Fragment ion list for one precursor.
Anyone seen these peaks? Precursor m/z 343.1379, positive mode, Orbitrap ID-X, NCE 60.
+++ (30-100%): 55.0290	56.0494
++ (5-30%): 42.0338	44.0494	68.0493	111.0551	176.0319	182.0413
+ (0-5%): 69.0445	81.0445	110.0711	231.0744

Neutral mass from [M+H]+: 343.1379 - 1.0073 = 342.1306 Da.
Of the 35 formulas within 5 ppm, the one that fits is C15H17F3N4O2 (+0.8 ppm, RDBE 8).
Breaking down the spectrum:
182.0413 C9H6F2NO+, loss of C6H12FN3O
111.0551 C5H7N2O+, loss of C10H11F3N2O
68.0493 C4H6N+, loss of C11H12F3N3O2
56.0494 C3H6N+, loss of C12H12F3N3O2
55.0290 C2H3N2+, loss of C13H15F3N2O2
44.0494 C2H6N+, loss of C13H12F3N3O2
42.0338 C2H4N+, loss of C13H14F3N3O2
Which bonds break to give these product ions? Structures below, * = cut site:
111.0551 *c1nc(C(C)C)no1
68.0493 *CN1CC(*)C1
56.0494 *C1CN(*)C1
Structure: CC(C)c1noc(CN2CC(Oc3ccnc(C(F)(F)F)c3)C2)n1 (C15H17F3N4O2).
